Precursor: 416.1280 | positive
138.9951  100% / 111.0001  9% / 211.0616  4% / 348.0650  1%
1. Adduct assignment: [M+H]+
2. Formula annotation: C23H18ClN5O
3. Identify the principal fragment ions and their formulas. 138.9951 C7H4ClO+, 111.0001 C6H4Cl+
4. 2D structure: N#Cc1c(NC(=O)c2ccccc2Cl)n(CC2CCC2)c2nc3ccccc3nc12
5. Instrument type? Bruker timsTOF Pro 2
6. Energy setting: 40 eV
7. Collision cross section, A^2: 201.3
